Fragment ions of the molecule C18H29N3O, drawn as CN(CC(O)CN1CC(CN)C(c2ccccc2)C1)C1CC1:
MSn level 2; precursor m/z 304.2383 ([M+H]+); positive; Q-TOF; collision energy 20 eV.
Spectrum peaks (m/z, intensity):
strong (>30%): 86.0968 [C5H12N+] 160.1125 [C11H14N+] 189.1391 [C12H17N2+] 233.1652 [C14H21N2O+] 304.2390 [C18H30N3O+]
medium (5-30%): 128.1074 [C7H14NO+] 130.1229 [C7H16NO+] 146.0970 [C10H12N+] 158.0972 [C11H12N+] 172.1127 [C12H14N+] 257.2019 [C17H25N2+] 275.2120 [C17H27N2O+]
weak (<5%): 200.1438 [C14H18N+] 204.1387 [C13H18NO+] 213.1398 [C14H17N2+] 219.1499 [C13H19N2O+]
CCS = 178.7
